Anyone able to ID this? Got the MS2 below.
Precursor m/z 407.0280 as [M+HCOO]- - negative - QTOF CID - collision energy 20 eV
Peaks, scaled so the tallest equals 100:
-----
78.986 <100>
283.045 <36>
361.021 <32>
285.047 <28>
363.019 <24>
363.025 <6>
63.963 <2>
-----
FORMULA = C13H19BrN2O3S
SMILES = O=S(C)(=O)N(CC(=O)NC(C)C)c1ccc(Br)c(C)c1
